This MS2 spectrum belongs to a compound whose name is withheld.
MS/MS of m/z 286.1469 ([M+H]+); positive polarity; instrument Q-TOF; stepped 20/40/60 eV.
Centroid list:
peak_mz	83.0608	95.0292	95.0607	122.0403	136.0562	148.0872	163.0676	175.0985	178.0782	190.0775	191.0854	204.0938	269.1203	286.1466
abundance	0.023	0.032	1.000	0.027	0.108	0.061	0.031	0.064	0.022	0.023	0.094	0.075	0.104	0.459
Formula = C15H16FN5
Smiles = Cc1c(NCc2ccnn2C)cnn1-c1ccccc1F
Name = 1-(2-fluorophenyl)-5-methyl-N-[(1-methyl-1H-pyrazol-5-yl)methyl]-1H-pyrazol-4-amine
